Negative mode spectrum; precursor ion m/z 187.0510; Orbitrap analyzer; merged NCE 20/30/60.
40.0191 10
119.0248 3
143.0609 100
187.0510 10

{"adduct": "[M-H]-", "formula": "C10H8N2O2", "rdbe": "8", "class": "Organoheterocyclic compounds / Azoles", "groups": "carboxylic acid; benzene ring; imidazole", "smiles": "c1ccccc1-c1ncc(C(=O)O)[nH]1"}
